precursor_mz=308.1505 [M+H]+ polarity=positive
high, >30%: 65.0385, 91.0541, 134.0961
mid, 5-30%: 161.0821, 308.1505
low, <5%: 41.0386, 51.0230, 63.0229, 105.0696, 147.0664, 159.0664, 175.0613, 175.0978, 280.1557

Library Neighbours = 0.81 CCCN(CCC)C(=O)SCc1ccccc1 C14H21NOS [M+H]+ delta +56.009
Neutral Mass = 307.1433
Formula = C17H17N5O
Rdbe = 12
Smiles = O=C1CN(c2nccn3nccc23)CCN1Cc1ccccc1
Instrument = Orbitrap ID-X, MSn scans merged into one pseudo-MS2
Collision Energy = merged NCE 20/30/40/60
